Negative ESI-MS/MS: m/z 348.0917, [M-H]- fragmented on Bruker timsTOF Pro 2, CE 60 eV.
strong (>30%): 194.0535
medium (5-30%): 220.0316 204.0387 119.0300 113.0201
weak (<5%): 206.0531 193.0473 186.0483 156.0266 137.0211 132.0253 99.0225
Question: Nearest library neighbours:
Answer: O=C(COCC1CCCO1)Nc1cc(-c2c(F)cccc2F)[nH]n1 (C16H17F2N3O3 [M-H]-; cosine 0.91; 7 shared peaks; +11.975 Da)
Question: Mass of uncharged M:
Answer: 349.0986
Question: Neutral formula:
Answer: C15H13F2N5O3
Question: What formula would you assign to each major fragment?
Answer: 204.0387 C10H4F2N3-; 194.0535 C9H6F2N3-; 113.0201 C6H3F2-
Question: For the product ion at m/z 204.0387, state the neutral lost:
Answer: C5H8N2O3
Question: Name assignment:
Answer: N-[3-(2,3-difluorophenyl)-1H-pyrazol-5-yl]-2-[(3-methyl-1,2,4-oxadiazol-5-yl)methoxy]acetamide
Question: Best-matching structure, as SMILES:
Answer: c1(COCC(=O)Nc2cc(-c3cccc(F)c3F)n[nH]2)nc(C)no1
